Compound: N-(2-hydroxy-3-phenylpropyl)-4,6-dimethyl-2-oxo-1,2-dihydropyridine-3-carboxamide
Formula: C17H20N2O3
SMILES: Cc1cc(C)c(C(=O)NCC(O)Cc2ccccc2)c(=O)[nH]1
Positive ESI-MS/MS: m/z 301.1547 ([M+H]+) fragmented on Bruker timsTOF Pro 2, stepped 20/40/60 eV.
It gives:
91.0549 2 C7H7+
93.0581 2 C6H7N+
94.0658 13 C6H8N+
117.0708 4 C9H9+
134.0974 2 C9H12N+
150.0562 100 C8H8NO2+
168.0663 3
283.1443 18 C17H19N2O2+
301.1549 2 C17H21N2O3+
